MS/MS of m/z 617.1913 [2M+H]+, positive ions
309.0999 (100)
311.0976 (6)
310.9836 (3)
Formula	C15H17ClN2O3
Precursor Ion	C30H35Cl2N4O6+
Instrument	Bruker timsTOF Pro 2
Collision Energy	20 eV
Ccs	217.3
